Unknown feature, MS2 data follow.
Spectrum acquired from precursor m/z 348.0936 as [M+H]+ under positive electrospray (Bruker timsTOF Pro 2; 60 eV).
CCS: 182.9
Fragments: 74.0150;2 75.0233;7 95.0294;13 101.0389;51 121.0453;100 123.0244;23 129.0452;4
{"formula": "C15H14FN5O2S", "smiles": "c1nc(CSc2nnc(C)n2CC(N)=O)oc1-c1cccc(F)c1"}
